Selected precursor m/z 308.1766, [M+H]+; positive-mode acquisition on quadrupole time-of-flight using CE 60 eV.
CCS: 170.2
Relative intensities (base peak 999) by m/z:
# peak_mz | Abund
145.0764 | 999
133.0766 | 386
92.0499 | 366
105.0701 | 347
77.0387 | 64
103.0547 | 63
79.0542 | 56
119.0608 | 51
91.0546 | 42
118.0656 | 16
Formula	C19H21N3O
Groups	amide, benzene ring, imidazole
Smiles	CC(CC(=O)NCCc1nc2ccccc2[nH]1)c1ccccc1
